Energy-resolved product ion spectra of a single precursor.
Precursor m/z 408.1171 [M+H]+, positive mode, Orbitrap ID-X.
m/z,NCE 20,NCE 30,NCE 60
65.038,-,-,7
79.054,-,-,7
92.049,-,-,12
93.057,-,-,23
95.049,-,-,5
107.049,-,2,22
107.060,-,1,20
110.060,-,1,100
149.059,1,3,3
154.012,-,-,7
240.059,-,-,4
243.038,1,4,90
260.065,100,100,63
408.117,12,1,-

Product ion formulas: 260.065 C13H11FN3S+; 243.038 C13H8FN2S+; 107.060 C6H7N2+; 107.049 C7H7O+; 93.057 C6H7N+; 92.049 C6H6N+
Proposed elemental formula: C22H18FN3O2S
Annotation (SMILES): O=C(CCOc1ccccc1)N(Cc1ccccn1)c1nc2c(F)cccc2s1
